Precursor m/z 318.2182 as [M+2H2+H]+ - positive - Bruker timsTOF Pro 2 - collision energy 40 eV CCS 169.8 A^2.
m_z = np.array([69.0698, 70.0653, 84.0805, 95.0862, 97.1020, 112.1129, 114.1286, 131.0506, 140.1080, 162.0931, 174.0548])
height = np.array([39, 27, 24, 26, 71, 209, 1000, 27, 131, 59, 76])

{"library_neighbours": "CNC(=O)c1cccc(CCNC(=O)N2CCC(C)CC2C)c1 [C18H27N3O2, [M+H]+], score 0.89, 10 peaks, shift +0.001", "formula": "C18H23N3O2", "smiles": "CC(N(C)C(=O)CCn1ncc(=O)c2ccccc21)C1(C)CC1", "name": "N-methyl-N-[1-(1-methylcyclopropyl)ethyl]-3-(4-oxo-1,4-dihydrocinnolin-1-yl)propanamide"}
